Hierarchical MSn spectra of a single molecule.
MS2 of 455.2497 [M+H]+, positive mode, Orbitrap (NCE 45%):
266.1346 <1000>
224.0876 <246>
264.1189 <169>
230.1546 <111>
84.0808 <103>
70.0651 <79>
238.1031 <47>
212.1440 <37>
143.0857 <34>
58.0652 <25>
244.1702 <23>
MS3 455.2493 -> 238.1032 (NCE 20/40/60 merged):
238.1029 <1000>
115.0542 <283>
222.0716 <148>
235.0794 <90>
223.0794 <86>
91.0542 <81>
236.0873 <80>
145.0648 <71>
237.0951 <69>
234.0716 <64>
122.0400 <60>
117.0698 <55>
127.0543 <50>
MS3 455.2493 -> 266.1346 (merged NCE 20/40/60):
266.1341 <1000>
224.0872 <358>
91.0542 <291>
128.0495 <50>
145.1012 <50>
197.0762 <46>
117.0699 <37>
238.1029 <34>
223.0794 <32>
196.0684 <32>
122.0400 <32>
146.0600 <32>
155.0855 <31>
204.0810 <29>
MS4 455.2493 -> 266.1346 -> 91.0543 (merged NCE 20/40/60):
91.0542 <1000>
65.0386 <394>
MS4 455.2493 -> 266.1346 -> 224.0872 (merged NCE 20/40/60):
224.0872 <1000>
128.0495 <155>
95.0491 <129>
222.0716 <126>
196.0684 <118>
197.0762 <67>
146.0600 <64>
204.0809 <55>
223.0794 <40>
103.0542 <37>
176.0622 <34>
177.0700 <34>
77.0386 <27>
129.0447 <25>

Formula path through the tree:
C30H32FN2O+ -(C14H19NO)-> C16H13FN+
C30H32FN2O+ -(C12H15NO)-> C18H17FN+ -(C11H10FN)-> C7H7+
C30H32FN2O+ -(C12H15NO)-> C18H17FN+ -(C3H6)-> C15H11FN+
Question: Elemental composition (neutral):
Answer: C30H31FN2O
Question: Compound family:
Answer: Substituted pyrroles
Question: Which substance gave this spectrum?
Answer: Siramesine
Question: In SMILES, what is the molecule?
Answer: Fc1ccc(-n2cc(CCCCN3CCC4(CC3)OCc3ccccc34)c3ccccc32)cc1
